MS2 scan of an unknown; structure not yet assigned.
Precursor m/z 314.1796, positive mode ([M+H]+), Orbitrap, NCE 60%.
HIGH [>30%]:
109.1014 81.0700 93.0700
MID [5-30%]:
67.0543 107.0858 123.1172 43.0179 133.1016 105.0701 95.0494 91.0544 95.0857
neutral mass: 313.1712
precursor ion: C16H28NO3S+
fragments: 109.1014 C8H13+; 107.0858 C8H11+; 93.0700 C7H9+; 81.0700 C6H9+; 67.0543 C5H7+
formula: C16H27NO3S
rdbe: 4
groups: ketone; sulfonamide
smiles: CC1(C)C2CCC1(CS(=O)(=O)NC1CCCCC1)C(=O)C2
